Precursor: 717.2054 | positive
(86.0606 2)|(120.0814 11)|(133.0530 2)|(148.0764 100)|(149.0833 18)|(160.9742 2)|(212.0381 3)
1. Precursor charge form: [2M+H]+
2. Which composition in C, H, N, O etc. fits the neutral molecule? C18H18N2O4S
3. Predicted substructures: lactam, aniline nitrogen, sulfonamide, benzene ring
4. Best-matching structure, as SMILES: Cc1ccc2c(c1)OCCN2S(=O)(=O)c1ccc2c(c1)C(=O)NCC2
5. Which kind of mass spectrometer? Bruker timsTOF Pro 2
6. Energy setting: 60 eV
7. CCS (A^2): 251.3
